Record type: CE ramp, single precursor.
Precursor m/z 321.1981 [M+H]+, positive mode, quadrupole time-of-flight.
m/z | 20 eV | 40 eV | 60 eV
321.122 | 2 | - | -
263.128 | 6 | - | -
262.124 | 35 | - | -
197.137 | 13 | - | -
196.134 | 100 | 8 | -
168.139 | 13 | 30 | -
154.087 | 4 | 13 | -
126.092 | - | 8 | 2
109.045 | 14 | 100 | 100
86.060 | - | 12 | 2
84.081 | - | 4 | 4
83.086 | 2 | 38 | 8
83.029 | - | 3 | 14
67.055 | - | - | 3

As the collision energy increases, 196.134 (C11H18NO2+) gives way to 109.045 (C7H6F+) as the dominant ion.
Formula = C18H25FN2O2
Smiles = CC(C)NC(=O)CC1(C(=O)NCc2ccc(F)cc2)CCCC1
